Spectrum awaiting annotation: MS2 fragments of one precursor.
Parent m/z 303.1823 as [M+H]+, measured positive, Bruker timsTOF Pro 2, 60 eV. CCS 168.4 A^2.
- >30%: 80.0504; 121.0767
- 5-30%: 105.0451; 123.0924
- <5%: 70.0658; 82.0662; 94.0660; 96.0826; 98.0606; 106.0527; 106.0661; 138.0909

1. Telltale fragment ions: 70.0658 = pyrrolinium (proline/pyrrolidine immonium)
2. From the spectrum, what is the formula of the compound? C16H22N4O2
3. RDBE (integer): 8
4. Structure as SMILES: Cc1nc(C)c(C(=O)N2CCCC3C(=O)N(C)CC32)nc1C
5. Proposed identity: (4aR,7aS)-6-methyl-1-(3,5,6-trimethylpyrazine-2-carbonyl)-octahydro-1H-pyrrolo[3,4-b]pyridin-5-one
